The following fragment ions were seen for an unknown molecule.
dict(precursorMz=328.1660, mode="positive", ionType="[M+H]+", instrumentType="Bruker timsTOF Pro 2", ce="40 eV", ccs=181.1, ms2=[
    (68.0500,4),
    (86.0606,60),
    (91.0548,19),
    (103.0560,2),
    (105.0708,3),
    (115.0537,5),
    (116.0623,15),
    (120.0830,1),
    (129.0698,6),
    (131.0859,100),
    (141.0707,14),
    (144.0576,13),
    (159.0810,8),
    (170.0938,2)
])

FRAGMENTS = 131.0859 C10H11+, 91.0548 C7H7+, 86.0606 C4H8NO+
FORMULA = C18H21N3O3
RDBE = 10
SMILES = O=C(CC=Cc1ccc(C)cc1)N1CC(O)CC1c1nc(C)no1
NAME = 1-[(2R,4R)-4-hydroxy-2-(3-methyl-1,2,4-oxadiazol-5-yl)pyrrolidin-1-yl]-4-(4-methylphenyl)but-3-en-1-one
